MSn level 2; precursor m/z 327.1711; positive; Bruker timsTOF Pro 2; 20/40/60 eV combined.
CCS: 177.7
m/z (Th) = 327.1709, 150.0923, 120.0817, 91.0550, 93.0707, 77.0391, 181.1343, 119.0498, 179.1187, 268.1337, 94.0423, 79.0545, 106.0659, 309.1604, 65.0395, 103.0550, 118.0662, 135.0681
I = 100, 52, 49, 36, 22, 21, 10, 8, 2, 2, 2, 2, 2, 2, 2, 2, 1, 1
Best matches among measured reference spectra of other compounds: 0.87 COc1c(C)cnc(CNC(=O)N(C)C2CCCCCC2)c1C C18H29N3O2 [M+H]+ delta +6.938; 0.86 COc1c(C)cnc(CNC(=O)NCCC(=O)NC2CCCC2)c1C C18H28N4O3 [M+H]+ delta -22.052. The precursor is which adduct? [M+H]+. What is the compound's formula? C19H22N2O3. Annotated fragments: 150.0923 C9H12NO+, 120.0817 C8H10N+, 91.0550 C7H7+. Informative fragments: 91.0550 = benzyl/tropylium; 77.0391 = phenyl. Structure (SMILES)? COc1c(C)cnc(CN(C)C(=O)C2Cc3ccccc3O2)c1C.
